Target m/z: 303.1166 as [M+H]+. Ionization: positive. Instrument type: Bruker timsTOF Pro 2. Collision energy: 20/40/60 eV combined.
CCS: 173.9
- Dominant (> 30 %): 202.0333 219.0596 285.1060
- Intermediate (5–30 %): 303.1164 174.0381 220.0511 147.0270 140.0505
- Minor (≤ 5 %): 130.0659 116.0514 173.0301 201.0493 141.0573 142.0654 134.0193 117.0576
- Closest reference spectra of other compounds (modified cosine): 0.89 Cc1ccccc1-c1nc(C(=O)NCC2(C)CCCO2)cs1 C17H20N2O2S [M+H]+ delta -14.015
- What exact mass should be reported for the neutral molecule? 302.1089
- What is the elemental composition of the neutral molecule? C16H18N2O2S
- Parent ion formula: C16H19N2O2S+
- Major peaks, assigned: 285.1060 C16H17N2OS+; 219.0596 C11H11N2OS+; 202.0333 C11H8NOS+; 201.0493 C11H9N2S+; 174.0381 C10H8NS+; 173.0301 C10H7NS+
- Structure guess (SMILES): Cc1ccccc1-c1nc(C(=O)NC2CCC(O)C2)cs1
